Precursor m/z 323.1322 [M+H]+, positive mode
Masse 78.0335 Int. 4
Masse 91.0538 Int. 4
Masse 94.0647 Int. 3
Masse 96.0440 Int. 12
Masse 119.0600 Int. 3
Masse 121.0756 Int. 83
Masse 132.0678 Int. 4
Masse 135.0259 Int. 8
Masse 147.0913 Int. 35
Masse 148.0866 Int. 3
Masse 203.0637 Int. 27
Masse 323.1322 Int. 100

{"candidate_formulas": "C18H18N4S (-0.9 ppm), C12H17F3N4O3 (-1.1 ppm), C11H21F3O7 (+3.1 ppm), C17H22O4S (+3.2 ppm); 24 CHNOPSFCl formulas within 5 ppm", "formula": "C18H18N4S", "groups": "benzene ring, pyridine, piperazine, thiazole", "smiles": "c1ccc(-c2csc(N3CCN(c4ccccn4)CC3)n2)cc1", "instrument": "Orbitrap ID-X", "collision_energy": "NCE 20/45/60 merged"}
